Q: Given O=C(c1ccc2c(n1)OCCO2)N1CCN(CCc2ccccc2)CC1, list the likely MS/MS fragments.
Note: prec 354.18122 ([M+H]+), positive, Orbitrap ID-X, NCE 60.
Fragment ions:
Product m/z & RelativeIntensity & label \\
79.05425 & 24 & C6H7+ \\
80.01311 & 46 & C4H2NO+ \\
105.06991 & 259 & C8H9+ \\
126.01865 & 23 &  \\
154.04997 & 999 &  \\
163.05041 & 147 & C8H7N2O2+ \\
207.07678 & 90 & C10H11N2O3+ \\
233.09247 & 25 & C12H13N2O3+ \\
